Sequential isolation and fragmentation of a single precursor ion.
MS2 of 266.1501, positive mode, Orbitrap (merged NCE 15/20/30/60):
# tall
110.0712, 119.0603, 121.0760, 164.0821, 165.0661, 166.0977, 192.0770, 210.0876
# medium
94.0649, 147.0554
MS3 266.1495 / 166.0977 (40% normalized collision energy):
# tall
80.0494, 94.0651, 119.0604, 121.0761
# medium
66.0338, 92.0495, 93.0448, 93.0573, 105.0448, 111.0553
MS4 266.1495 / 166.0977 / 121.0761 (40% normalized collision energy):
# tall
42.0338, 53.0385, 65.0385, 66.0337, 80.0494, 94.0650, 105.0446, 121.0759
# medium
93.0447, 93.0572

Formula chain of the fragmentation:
C13H20N3O3+, minus C5H8O2 gives C8H12N3O+, minus CH3NO gives C7H9N2+
adduct: [M+H]+
formula: C13H19N3O3
smiles: Cn1cc(C2C(C(=O)O)CC(=O)N2C(C)(C)C)cn1
